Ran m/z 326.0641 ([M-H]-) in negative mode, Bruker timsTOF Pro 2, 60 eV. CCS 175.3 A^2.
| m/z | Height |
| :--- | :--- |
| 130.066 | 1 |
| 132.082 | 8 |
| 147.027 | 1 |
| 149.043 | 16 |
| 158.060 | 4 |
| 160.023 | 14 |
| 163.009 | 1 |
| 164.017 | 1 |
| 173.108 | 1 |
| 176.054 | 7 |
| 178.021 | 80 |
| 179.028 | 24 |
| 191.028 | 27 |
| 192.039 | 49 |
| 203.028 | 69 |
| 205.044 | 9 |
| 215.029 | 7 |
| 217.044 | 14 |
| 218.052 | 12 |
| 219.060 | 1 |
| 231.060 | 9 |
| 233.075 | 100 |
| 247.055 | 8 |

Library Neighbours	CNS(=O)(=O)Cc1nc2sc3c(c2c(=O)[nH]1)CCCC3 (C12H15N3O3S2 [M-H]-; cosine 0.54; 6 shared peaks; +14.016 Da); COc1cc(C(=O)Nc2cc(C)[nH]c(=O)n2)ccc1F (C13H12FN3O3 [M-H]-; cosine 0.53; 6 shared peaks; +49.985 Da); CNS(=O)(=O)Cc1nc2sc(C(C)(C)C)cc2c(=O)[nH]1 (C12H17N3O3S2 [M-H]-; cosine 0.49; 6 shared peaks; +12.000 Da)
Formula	C13H17N3O3S2
Fragments	233.075 C12H13N2OS-, 203.028 C10H7N2OS-, 191.028 C9H7N2OS-, 179.028 C8H7N2OS-, 178.021 C8H6N2OS-
Smiles	CNS(=O)(=O)Cc1nc2sc3c(c2c(=O)[nH]1)CCCCC3
Name	N-methyl-1-{3-oxo-8-thia-4,6-diazatricyclo[7.5.0.0,2,7]tetradeca-1(9),2(7),5-trien-5-yl}methanesulfonamide
